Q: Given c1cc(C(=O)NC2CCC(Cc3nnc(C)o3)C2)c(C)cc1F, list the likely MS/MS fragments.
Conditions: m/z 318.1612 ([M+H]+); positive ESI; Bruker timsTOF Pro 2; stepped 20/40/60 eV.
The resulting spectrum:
above 30% of base peak: 109.0452 [C7H6F+] 137.0406 [C8H6FO+]
5-30%: 83.0294 165.1029 318.1619 [C17H21FN3O2+]
